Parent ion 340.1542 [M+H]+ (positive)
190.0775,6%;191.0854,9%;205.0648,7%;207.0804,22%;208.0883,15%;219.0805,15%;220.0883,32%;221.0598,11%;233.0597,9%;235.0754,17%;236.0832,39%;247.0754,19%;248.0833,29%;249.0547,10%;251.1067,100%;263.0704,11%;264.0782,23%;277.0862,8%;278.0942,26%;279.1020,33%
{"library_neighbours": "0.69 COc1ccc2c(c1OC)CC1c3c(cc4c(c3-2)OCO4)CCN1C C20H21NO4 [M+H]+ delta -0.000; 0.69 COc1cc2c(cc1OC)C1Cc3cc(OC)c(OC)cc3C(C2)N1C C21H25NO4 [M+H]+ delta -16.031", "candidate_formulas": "C20H21NO4 (-0.4 ppm), C11H23FN5O4P (-0.7 ppm), C14H27Cl2N3O2 (-3.3 ppm), C10H23Cl2N9 (+4.6 ppm); 25 CHNOPSFCl formulas within 5 ppm", "formula": "C20H21NO4", "fragments": "279.1020 C18H15O3+, 251.1067 C17H15O2+, 236.0832 C16H12O2+", "rdbe": "11", "smiles": "COc1cc2c(cc1OC)-c1c3c(cc4c1C(C2)N(C)CC4)OCO3", "name": "L-dicentrine", "instrument": "Orbitrap ID-X", "collision_energy": "NCE 60%"}
